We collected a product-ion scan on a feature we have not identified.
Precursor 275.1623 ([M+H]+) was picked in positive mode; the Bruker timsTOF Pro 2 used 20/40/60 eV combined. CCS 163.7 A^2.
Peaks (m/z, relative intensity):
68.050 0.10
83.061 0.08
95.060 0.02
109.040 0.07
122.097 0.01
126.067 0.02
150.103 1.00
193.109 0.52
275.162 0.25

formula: C13H18N6O
smiles: C1(Nc2nc(C3CC3)no2)CCCn2nc(CC)nc21
name: 3-cyclopropyl-N-{2-ethyl-5H,6H,7H,8H-[1,2,4]triazolo[1,5-a]pyridin-8-yl}-1,2,4-oxadiazol-5-amine
